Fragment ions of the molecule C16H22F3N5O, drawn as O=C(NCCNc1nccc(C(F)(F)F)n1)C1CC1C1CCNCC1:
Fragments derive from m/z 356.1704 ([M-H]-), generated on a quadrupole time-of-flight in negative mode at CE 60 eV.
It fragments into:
strong (>30%): 92.026 162.028
weak (<5%): 65.014 68.995
